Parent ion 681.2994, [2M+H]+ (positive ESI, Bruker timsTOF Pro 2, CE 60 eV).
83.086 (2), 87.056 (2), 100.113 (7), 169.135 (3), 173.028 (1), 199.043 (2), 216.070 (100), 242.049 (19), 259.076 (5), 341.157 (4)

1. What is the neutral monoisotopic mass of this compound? 340.1457
2. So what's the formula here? C16H24N2O4S
3. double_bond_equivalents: 6
4. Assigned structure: c1cc(S(C)(=O)=O)ccc1OCCNC(=O)NC1CCCCC1
